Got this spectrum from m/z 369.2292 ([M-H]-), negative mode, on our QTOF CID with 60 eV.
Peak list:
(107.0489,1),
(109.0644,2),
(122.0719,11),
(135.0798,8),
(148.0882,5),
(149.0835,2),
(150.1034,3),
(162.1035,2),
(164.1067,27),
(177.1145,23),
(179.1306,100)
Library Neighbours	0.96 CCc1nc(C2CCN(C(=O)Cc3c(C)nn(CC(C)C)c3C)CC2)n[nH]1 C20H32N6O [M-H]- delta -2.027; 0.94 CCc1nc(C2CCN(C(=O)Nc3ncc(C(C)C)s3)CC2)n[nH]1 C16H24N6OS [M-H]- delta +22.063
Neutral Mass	370.2369
Candidate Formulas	C21H30N4O2 (-1.1 ppm), C15H32F2N4O4 (-7.3 ppm), C24H34OS (+9.3 ppm); 35 CHNOPSFCl formulas within 10 ppm
Formula	C21H30N4O2
Precursor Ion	C21H29N4O2-
Fragments	179.1306 C9H15N4-, 177.1145 C9H13N4-, 164.1067 C10H14NO-, 135.0798 C9H11O-, 122.0719 C6H8N3-
Groups	amide, benzene ring, piperidine
Smiles	CCc1nc(C2CCN(C(=O)Cc3ccc(OCC(C)C)cc3)CC2)n[nH]1
